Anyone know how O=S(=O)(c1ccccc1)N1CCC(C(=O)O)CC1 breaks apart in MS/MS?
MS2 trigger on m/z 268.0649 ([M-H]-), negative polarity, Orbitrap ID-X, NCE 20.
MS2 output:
141.0011:284[C6H5O2S-] 156.0118:97[C6H6NO2S-] 224.0743:978[C11H14NO2S-] 268.0640:999[C12H14NO4S-]
